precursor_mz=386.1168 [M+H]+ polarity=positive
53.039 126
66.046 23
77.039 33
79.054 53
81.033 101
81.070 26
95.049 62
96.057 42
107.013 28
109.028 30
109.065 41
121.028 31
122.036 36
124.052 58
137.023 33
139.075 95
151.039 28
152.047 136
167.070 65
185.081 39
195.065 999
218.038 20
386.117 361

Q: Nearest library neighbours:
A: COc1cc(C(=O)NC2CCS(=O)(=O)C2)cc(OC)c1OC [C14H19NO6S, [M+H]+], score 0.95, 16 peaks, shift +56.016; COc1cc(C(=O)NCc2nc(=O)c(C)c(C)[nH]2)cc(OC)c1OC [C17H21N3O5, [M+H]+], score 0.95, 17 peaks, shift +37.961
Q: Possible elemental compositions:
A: C19H19N3O4S (-0.3 ppm), C13H24ClF4NO3S (-1.6 ppm), C11H18ClF6N5O (-2.3 ppm), C20H20FN3S2 (+3.3 ppm), C10H20ClN7O7 (-4.5 ppm); 71 CHNOPSFCl formulas within 5 ppm
Q: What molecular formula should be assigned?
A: C19H19N3O4S
Q: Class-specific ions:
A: 77.039 = phenyl
Q: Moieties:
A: amide, methoxy, benzene ring
Q: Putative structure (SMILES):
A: COc1cc(C(=O)Nc2nnc(Cc3ccccc3)s2)cc(OC)c1OC
Q: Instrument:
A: Orbitrap ID-X, MSn scans merged into one pseudo-MS2
Q: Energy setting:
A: NCE 20/30/40/60 merged
